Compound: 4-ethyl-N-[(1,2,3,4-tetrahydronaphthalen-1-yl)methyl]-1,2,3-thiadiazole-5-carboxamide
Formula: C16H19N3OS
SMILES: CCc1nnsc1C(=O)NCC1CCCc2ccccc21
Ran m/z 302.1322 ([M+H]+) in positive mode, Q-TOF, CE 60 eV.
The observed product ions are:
85.011 8
91.055 24 C7H7+
100.010 29 C3H4N2S+
105.071 15 C8H9+
115.033 100 C4H7N2S+
115.055 20 C9H7+
116.062 7 C9H8+
117.070 23 C9H9+
128.063 10 C10H8+
129.070 14 C10H9+
130.078 11 C10H10+
145.102 8 C11H13+
